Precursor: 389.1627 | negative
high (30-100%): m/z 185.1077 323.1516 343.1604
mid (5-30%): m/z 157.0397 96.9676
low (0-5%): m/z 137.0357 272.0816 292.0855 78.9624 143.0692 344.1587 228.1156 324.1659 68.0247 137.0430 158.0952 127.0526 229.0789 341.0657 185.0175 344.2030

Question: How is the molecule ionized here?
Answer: [M+HCOO]-
Question: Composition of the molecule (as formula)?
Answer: C18H21FN4O2
Question: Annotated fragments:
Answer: 343.1604 C18H20FN4O2-, 323.1516 C18H19N4O2-, 185.1077 C12H13N2-, 137.0357 C6H5N2O2-
Question: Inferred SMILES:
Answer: C(N)(=O)C1CC(F)CN1C(=O)c1cnn(-c2cc(C)ccc2C)c1C
Question: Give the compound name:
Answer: (2S,4R)-1-[1-(2,5-dimethylphenyl)-5-methyl-1H-pyrazole-4-carbonyl]-4-fluoropyrrolidine-2-carboxamide
Question: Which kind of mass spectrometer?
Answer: Bruker timsTOF Pro 2
Question: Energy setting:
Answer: stepped 20/40/60 eV
Question: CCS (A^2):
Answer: 188.3
